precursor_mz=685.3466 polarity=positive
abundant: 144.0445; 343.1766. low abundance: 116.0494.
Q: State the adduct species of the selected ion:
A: [2M+H]+
Q: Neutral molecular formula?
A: C18H22N4O3
Q: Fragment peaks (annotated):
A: 343.1766 C18H23N4O3+; 144.0445 C9H6NO+
Q: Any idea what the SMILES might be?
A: COCCN1C(=O)NC2CN(C(=O)c3cccc4[nH]ccc34)CCC21
Q: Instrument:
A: Bruker timsTOF Pro 2
Q: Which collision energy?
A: 20/40/60 eV combined
Q: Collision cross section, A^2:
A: 256.2
